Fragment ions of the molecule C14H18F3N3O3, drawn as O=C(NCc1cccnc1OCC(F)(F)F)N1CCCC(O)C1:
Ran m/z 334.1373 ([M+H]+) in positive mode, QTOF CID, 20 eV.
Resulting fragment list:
strong (>30%): 334.138 [C14H19F3N3O3+] 102.092 [C5H12NO+]
medium (5-30%): 84.081 [C5H10N+] 128.071 [C6H10NO2+] 190.049 [C8H7F3NO+] 207.075 [C8H10F3N2O+] 316.127 [C14H17F3N3O2+]
weak (<5%): 273.122
Collision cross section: 168.1
